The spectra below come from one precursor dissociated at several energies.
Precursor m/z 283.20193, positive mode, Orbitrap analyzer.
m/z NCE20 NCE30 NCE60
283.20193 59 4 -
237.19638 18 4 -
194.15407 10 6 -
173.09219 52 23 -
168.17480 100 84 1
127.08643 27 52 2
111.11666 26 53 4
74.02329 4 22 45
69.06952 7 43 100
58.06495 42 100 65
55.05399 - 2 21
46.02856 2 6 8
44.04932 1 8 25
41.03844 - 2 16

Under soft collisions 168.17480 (C11H22N+) leads; under hard collisions 69.06952 (C5H9+) leads.
ADDUCT: [M+H]+
FRAGMENTS: 237.19638 C14H25N2O+, 194.15407 C12H20NO+, 173.09219 C7H13N2O3+, 168.17480 C11H22N+, 127.08643 C6H11N2O+, 111.11666 C8H15+, 74.02329 C2H4NO2+, 69.06952 C5H9+
FORMULA: C15H26N2O3
SMILES: CCC1CCC(N(C(=O)CC(N)C(=O)O)C2CC2)CC1
